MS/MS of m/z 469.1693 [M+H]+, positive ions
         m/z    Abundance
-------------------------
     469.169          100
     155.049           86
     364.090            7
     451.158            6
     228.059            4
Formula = C27H24N4O2S
Neutral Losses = H2O (water) to 451.158
Rdbe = 18
Class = Benzenoids > Naphthalenes > Naphthalenecarboxylic acids and derivatives
Groups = amide; alcohol; tertiary amine; benzene ring; pyrrolidine; imidazole; thiazole
Smiles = O=C(Nc1ccccc1-c1cn2c(CN3CCC(O)C3)csc2n1)c1ccc2ccccc2c1
Instrument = Orbitrap ID-X
Collision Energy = 20% (normalized)
